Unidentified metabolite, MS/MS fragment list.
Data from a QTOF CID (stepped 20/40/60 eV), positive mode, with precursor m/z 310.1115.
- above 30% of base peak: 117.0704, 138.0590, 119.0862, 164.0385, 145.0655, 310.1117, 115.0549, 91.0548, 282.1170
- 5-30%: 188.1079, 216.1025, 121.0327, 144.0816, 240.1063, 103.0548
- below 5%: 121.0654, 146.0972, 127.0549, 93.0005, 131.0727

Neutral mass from [M+H]+: 310.1115 - 1.0073 = 309.1042 Da.
Of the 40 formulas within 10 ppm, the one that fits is C15H19NO4S (+2.4 ppm, RDBE 7).
Annotated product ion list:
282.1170 C14H20NO3S+, loss of carbon monoxide (CO)
188.1079 C12H14NO+, loss of C3H6O3S
164.0385 C5H10NO3S+, loss of C10H10O
145.0655 C10H9O+, loss of C5H11NO3S
138.0590 C4H12NO2S+, loss of C11H8O2
119.0862 C9H11+, loss of C6H9NO4S
117.0704 C9H9+, loss of C6H11NO4S
115.0549 C9H7+, loss of C6H13NO4S
91.0548 C7H7+, loss of C8H13NO4S
The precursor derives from 1-[2-(ethanesulfonyl)ethyl]-3-methyl-3-phenylpyrrolidine-2,5-dione (C15H19NO4S), SMILES CCS(=O)(=O)CCN1C(=O)CC(C)(c2ccccc2)C1=O.
